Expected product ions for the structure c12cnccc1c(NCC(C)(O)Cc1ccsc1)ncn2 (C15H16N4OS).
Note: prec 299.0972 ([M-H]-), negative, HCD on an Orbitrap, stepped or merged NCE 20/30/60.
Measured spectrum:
132.0560/23; 143.0356/7; 145.0512/14; 148.0508/5; 159.0668/36; 201.0773/100; 281.0858/4; 299.0967/87
